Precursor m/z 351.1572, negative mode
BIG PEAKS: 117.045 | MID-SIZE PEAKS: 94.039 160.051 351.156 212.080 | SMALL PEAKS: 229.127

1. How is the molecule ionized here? [M-H]-
2. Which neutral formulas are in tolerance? C18H20N6O2 (-0.8 ppm), C17H30ClFO2S (+1.6 ppm), C15H21FN6O3 (-4.1 ppm), C8H23F3N8O2S (+7.9 ppm), C22H24O4 (-8.5 ppm); 55 CHNOPSFCl formulas within 10 ppm
3. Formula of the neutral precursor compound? C18H20N6O2
4. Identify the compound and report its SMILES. C1C(OC)CN(c2ccncn2)C1CNC(=O)c1ccc2cc[nH]c2n1
5. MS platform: Bruker timsTOF Pro 2
6. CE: 40 eV
7. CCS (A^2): 195.2
